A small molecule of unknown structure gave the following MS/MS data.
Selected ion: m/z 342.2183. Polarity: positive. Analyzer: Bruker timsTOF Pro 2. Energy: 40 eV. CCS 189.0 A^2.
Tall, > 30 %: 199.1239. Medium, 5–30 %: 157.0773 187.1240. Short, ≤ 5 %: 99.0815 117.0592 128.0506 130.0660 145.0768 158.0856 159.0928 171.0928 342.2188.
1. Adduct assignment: [M+H]+
2. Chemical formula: C20H27N3O2
3. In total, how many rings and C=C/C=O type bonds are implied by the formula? 9
4. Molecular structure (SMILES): CC(C)c1nn(-c2ccccc2)cc1CNC(=O)C1(C)CCCOC1
